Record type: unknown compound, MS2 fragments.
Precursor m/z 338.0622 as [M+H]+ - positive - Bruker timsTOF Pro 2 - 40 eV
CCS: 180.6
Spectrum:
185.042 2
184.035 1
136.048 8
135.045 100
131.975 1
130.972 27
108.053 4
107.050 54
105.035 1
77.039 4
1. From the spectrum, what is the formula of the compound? C16H16ClNO3S
2. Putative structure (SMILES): CN(Cc1ccc(C(=O)O)cc1)C(=O)CCc1ccc(Cl)s1
3. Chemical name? 4-{[3-(5-chlorothiophen-2-yl)-N-methylpropanamido]methyl}benzoic acid
